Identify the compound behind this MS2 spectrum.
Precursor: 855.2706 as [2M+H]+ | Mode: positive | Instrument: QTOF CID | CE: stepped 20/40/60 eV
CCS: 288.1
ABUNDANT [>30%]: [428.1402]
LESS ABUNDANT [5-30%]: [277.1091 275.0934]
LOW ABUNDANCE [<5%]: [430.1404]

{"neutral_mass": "427.1314", "fragments": "277.1091 C16H13N4O+; 275.0934 C16H11N4O+", "formula": "C20H21N5O4S", "rdbe": "13", "groups": "amide, sulfonamide, benzene ring, pyridine, morpholine, pyrazole", "smiles": "S(=O)(=O)(c1cc(NC(=O)c2cnn(-c3cccnc3)c2)ccc1C)N1CCOCC1"}
